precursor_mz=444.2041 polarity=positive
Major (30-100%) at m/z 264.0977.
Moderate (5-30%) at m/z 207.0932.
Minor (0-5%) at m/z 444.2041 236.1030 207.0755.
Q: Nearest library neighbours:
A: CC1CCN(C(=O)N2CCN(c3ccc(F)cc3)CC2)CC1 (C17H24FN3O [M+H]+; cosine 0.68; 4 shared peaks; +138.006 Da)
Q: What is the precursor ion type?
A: [M+H]+
Q: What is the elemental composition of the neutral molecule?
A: C22H26FN5O4
Q: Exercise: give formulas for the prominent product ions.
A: 264.0977 C12H14N3O4+, 207.0932 C11H12FN2O+, 207.0755 C10H11N2O3+
Q: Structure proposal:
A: COCCn1c(C(=O)N2CCN(c3ccccc3F)CC2)cc2c(=O)n(C)c(=O)n(C)c21
Q: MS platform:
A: Orbitrap ID-X
Q: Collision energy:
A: 30% (normalized)
